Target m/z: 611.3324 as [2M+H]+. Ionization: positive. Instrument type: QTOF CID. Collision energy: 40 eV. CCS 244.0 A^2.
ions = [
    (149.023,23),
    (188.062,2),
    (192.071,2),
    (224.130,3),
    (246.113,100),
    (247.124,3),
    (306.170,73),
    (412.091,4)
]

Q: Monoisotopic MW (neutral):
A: 305.1627
Q: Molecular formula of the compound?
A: C17H23NO4
Q: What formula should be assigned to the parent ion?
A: C34H47N2O8+
Q: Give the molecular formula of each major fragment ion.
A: 306.170 C17H24NO4+; 246.113 C14H16NO3+; 149.023 C8H5O3+
Q: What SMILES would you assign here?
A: CCCOC1CCCN(C(=O)c2cccc(C(=O)O)c2)CC1
Q: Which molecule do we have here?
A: 3-(4-propoxyazepane-1-carbonyl)benzoic acid
